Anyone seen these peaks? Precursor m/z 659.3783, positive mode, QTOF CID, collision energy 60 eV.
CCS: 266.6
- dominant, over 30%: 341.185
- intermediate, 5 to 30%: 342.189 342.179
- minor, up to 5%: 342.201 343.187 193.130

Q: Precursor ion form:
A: [2M+Na]+
Q: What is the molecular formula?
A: C18H26N2O3
Q: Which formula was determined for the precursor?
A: C36H52N4NaO6+
